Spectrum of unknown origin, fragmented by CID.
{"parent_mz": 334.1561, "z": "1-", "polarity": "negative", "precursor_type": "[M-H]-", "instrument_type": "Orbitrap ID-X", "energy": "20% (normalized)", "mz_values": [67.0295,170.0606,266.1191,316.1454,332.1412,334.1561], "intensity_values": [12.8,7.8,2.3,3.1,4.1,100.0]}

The [M-H]- assignment implies a neutral mass of 334.1561 + 1.0073 = 335.1634 Da.
5 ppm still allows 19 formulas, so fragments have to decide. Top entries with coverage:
C20H21N3O2 0.0 ppm, 57%
C10H19F2N9O2 +1.2 ppm, 57%
C12H25N5O4S +1.9 ppm, 57%
Result: C20H21N3O2 (0.0 ppm, RDBE 12). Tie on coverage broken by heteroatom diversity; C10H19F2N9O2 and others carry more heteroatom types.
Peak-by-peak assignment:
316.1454 C20H18N3O-, loss of water (H2O)
170.0606 C11H8NO-, loss of C9H12N2O
67.0295 C3H3N2-, loss of C17H17NO2
Structural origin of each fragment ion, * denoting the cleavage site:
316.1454 *C1CC(Cn2ccnc2)CC1NC(=O)c1ccc2ccccc2c1
170.0606 *NC(=O)c1ccc2ccccc2c1
67.0295 *n1ccnc1
Identified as O=C(NC1CC(Cn2ccnc2)CC1O)c1ccc2ccccc2c1 (molecular formula C20H21N3O2).
